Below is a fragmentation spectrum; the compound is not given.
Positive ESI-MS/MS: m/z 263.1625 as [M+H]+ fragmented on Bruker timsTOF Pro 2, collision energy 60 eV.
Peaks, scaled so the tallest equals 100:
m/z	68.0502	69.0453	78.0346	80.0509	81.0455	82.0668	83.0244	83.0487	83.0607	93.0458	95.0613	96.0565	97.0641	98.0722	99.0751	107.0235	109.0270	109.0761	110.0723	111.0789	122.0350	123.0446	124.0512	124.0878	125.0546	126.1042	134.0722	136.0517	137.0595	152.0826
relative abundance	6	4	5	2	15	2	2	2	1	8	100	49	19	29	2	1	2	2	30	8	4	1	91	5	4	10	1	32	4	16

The [M+H]+ assignment implies a neutral mass of 263.1625 - 1.0073 = 262.1552 Da.
Candidates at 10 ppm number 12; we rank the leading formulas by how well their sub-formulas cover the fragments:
C12H18N6O +3.9 ppm, 99%
C9H19FN6O2 -0.5 ppm, 96%
C10H23N4O2P -2.4 ppm, 72%
C16H22O3 -6.4 ppm, 66%
Result: C12H18N6O explains the most MS/MS signal at +3.9 ppm, RDBE 7.
Assign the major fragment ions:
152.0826 C7H10N3O+, loss of C5H9N3
136.0517 C6H6N3O+, loss of C6H13N3
126.1042 C6H12N3+, loss of C6H7N3O
124.0512 C5H6N3O+, loss of C7H13N3
110.0723 C5H8N3+, loss of C7H11N3O
98.0722 C4H8N3+, loss of C8H11N3O
96.0565 C4H6N3+, loss of C8H13N3O
95.0613 C5H7N2+, loss of C7H12N4O
81.0455 C4H5N2+, loss of C8H14N4O
Bond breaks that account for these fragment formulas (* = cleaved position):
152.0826 *C(=O)Nc1cc(CC)n(C)n1
136.0517 *C(=O)NCCc1cn[nH]c1
126.1042 *Nc1cc(CC)n(C)n1
124.0512 *C(=O)Nc1cc(*)n(C)n1
What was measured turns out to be CCc1cc(NC(=O)NCCc2cn[nH]c2)nn1C, i.e. C12H18N6O.
